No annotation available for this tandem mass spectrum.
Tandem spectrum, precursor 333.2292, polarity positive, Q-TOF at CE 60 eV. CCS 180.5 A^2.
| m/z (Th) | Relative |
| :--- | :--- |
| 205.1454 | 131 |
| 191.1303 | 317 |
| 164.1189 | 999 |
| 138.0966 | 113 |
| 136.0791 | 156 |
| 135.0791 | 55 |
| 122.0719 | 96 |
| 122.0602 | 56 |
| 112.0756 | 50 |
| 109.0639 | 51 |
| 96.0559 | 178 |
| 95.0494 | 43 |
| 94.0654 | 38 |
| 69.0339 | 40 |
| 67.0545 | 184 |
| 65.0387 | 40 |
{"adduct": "[M+H]+", "formula": "C18H28N4O2", "smiles": "COCC1(C(=O)N2CCn3c(C4CCCC4)nnc3C2C)CCC1", "name": "3-cyclopentyl-7-[1-(methoxymethyl)cyclobutanecarbonyl]-8-methyl-5H,6H,7H,8H-[1,2,4]triazolo[4,3-a]pyrazine"}
